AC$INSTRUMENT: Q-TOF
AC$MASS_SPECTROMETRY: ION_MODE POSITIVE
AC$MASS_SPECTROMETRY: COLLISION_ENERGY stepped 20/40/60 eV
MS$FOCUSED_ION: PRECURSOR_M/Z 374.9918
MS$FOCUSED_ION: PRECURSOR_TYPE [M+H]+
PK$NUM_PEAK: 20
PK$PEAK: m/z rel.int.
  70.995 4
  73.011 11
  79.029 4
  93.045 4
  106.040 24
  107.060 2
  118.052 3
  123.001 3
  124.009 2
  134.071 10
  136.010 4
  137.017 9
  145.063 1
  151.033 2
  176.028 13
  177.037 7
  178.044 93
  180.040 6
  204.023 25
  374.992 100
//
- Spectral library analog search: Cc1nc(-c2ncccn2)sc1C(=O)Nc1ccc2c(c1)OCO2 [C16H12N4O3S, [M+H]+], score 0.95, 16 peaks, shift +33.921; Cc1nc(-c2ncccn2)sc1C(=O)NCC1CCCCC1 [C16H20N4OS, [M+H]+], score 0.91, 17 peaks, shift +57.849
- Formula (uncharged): C15H11BrN4OS
- Peak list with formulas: 204.023 C9H6N3OS+; 178.044 C8H8N3S+; 176.028 C8H6N3S+; 79.029 C4H3N2+
- Proposed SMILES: Cc1nc(-c2ncccn2)sc1C(=O)Nc1ccc(Br)cc1
